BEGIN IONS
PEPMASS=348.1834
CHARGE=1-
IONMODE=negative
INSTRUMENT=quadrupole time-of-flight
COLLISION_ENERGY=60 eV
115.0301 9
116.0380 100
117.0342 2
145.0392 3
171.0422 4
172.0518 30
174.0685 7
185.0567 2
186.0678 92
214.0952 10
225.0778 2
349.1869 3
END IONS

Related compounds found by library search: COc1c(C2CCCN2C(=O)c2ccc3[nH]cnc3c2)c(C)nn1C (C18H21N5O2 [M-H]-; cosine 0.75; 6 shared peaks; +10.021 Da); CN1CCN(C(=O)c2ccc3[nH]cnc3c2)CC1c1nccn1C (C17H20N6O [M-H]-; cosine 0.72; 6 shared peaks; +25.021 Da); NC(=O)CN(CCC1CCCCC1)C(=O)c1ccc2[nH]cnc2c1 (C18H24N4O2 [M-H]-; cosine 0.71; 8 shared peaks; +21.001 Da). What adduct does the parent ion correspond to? [M-H]-. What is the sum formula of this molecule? C20H23N5O. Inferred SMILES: N(C)(CC1CCN(C)C1c1cccnc1)C(=O)c1ccc2[nH]cnc2c1. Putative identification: N-methyl-N-{[(2R,3S)-1-methyl-2-(pyridin-3-yl)pyrrolidin-3-yl]methyl}-1H-1,3-benzodiazole-5-carboxamide.
